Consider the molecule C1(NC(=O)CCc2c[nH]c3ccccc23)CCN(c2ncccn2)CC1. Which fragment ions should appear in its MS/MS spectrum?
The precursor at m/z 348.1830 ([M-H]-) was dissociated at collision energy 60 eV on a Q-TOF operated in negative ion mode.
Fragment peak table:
147.0682 (7)
144.0810 (7)
112.0765 (55)
94.0414 (100)
93.0448 (9)
71.0500 (8)
CCS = 184.8
